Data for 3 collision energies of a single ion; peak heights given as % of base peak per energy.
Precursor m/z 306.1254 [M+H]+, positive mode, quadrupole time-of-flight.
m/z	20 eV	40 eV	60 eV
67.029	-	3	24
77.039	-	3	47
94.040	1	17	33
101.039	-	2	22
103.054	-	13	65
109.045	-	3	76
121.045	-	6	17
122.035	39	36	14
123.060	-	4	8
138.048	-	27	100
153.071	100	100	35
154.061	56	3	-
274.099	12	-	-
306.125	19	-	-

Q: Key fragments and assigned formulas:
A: 274.099 C14H13FN3O2+; 154.061 C6H8N3O2+; 153.071 C9H10FO+; 122.035 C5H4N3O+; 121.045 C8H6F+; 109.045 C7H6F+; 103.054 C8H7+; 101.039 C8H5+
Q: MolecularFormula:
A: C15H16FN3O3
Q: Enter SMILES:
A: COC(=O)c1ccc(NC(C)c2ccc(OC)c(F)c2)nn1
Q: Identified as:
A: methyl 6-{[1-(3-fluoro-4-methoxyphenyl)ethyl]amino}pyridazine-3-carboxylate
